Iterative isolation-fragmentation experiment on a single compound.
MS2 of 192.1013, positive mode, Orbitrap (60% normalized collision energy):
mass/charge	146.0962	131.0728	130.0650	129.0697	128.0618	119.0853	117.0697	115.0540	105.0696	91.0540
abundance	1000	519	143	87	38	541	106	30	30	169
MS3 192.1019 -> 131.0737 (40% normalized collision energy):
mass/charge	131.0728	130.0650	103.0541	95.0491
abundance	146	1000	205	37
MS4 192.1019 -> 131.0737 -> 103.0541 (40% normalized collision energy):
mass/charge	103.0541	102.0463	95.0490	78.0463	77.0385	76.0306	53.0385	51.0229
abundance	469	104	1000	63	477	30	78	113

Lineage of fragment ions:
C11H14NO2+ -(C2H5O2)-> C9H9N+ -(CH2N)-> C8H7+
Ion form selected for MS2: [M+H]+
Assigned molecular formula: C11H13NO2
Suggested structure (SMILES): O=C(O)C1NCCc2c(C)cccc21
